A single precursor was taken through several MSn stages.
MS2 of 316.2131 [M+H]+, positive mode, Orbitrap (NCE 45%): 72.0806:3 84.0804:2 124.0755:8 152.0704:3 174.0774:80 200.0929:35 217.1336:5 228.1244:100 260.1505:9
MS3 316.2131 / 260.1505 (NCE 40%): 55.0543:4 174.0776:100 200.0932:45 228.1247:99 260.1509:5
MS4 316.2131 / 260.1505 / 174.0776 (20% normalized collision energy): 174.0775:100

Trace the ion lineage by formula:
C17H26N5O+, minus C4H8 gives C13H18N5O+, minus C5H10O gives C8H8N5+
Formula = C17H25N5O
Smiles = COC1CCN(c2nnc(-c3ccccn3)n2CC(C)C)CC1
